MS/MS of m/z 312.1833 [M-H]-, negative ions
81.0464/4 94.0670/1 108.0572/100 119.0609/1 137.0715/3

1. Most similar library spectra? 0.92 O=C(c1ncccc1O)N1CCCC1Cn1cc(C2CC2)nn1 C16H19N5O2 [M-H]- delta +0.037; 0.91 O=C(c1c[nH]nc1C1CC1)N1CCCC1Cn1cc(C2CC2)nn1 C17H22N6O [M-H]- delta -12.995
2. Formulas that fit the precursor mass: C17H23N5O (+1.0 ppm), C13H28FNO6 (+1.6 ppm), C14H29F2NO2S (+6.0 ppm), C12H29FN3O3P (-7.9 ppm); 18 CHNOPSFCl formulas within 10 ppm
3. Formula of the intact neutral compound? C17H23N5O
4. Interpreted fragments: 137.0715 C7H9N2O-; 108.0572 C5H6N3-
5. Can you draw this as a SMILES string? c1c(C2CC2)nnn1CC1CCCN1C(=O)c1[nH]c(C)cc1C
6. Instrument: Bruker timsTOF Pro 2
7. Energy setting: 40 eV
8. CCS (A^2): 178.7
